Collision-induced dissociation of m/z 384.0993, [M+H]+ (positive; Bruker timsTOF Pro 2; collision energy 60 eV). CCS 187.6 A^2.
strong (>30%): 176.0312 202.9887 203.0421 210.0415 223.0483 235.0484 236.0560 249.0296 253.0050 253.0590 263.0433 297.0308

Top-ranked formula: C17H16F3N3O2S. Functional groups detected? amide; nitrile; thioether; pyridine; furan; trifluoromethyl. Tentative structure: CCCNC(=O)CSc1nc(-c2ccc(C)o2)cc(C(F)(F)F)c1C#N. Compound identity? 2-{[3-cyano-6-(5-methylfuran-2-yl)-4-(trifluoromethyl)pyridin-2-yl]sulfanyl}-N-propylacetamide.
